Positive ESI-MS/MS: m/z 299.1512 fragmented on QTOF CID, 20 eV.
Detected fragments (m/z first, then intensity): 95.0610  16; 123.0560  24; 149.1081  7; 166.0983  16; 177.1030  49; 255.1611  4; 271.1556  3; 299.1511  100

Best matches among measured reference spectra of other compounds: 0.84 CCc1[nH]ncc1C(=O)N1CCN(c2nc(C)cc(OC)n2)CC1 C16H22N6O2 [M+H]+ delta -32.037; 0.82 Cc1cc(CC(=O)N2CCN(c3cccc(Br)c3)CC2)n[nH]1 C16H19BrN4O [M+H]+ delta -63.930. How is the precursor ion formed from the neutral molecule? [M+H]+. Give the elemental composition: C16H18N4O2. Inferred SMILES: Cc1cc(CC(=O)N2CCN(c3ccccc3)C(=O)C2)n[nH]1.
